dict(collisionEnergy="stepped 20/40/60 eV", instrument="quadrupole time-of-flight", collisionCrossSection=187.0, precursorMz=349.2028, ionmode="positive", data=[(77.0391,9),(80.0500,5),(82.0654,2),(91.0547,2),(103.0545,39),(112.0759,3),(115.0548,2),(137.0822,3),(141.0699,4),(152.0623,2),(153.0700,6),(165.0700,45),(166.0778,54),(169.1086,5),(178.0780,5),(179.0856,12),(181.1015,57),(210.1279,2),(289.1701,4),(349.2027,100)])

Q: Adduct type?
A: [M+H]+
Q: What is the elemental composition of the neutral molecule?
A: C21H24N4O
Q: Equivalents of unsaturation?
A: 12
Q: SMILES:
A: COC1CN(CC(c2ccccc2)c2ccccc2)CC1c1c[nH]nn1
